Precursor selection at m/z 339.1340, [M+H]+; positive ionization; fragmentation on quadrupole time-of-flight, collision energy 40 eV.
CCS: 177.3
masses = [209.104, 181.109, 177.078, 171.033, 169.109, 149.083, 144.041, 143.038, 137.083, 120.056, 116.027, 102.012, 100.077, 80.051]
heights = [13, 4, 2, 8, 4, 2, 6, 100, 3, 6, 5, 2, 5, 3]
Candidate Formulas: C19H24ClFS (-1.2 ppm), C14H19ClN6O2 (+2.7 ppm), C15H24ClFO5 (-8.6 ppm); 74 CHNOPSFCl formulas within 10 ppm
Formula: C14H19ClN6O2
Precursor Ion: C14H20ClN6O2+
Smiles: COC1CC(c2ncn[nH]2)N(C(=O)Cn2nc(C)c(Cl)c2C)C1
